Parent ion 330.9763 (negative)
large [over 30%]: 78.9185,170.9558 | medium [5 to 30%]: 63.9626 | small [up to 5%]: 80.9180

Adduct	[M-H]-
Formula	C11H13BrN2O3S
Fragments	170.9558 C5H4BrN2-, 78.9185 Br-, 63.9626 O2S-
Diagnostic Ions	78.9185 = bromide
Name	N-(5-bromopyridin-2-yl)-2-(1,1-dioxo-1lambda6-thiolan-3-yl)acetamide
Smiles	O=C(CC1CCS(=O)(=O)C1)Nc1ccc(Br)cn1
Instrument	Bruker timsTOF Pro 2
Collision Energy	60 eV
Ccs	167.4
